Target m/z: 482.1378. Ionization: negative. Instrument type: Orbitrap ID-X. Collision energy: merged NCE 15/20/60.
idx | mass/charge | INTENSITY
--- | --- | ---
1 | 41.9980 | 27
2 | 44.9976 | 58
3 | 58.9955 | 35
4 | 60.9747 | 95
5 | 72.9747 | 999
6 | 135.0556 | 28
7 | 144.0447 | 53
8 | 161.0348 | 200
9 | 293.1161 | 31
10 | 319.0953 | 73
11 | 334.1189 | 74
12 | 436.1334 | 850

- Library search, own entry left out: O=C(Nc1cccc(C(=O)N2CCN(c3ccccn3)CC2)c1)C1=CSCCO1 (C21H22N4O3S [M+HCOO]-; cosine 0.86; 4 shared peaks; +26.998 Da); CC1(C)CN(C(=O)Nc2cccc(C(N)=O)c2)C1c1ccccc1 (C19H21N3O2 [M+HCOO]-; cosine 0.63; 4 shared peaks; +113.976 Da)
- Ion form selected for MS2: [M+HCOO]-
- Mass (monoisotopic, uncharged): 437.1409
- Determine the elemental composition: C23H23N3O4S
- Neutral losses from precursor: CH2O2 (formic acid from the adduct) to 436.1334
- What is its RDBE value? 14
- Based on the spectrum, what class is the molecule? Benzenoids > Benzene and substituted derivatives
- Title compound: N-(4-{[2-(5-METHOXY-1H-INDOL-3-YL)ETHYL]CARBAMOYL}PHENYL)-5,6-DIHYDRO-1,4-OXATHIINE-2-CARBOXAMIDE
- SMILES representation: COc1ccc2[nH]cc(CCNC(=O)c3ccc(NC(=O)C4=CSCCO4)cc3)c2c1
